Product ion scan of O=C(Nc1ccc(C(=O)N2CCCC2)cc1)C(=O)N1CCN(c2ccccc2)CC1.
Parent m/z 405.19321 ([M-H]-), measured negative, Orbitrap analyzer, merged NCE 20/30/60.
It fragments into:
<peaks>
92.05001,86 C6H6N-
106.06564,516 C7H8N-
161.10765,378 C10H13N2-
189.10241,157 C11H13N2O-
215.08170,371 C12H11N2O2-
377.19819,71 C22H25N4O2-
405.19293,999 C23H25N4O3-
</peaks>
